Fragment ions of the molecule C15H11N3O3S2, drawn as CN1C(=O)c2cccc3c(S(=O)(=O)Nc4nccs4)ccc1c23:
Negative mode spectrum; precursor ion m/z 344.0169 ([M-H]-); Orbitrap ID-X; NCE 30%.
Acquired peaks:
strong (>30%): 246.0218
medium (5-30%): 182.0602 200.0706 344.0158
weak (<5%): 97.9938 198.0549 246.0678 280.0539
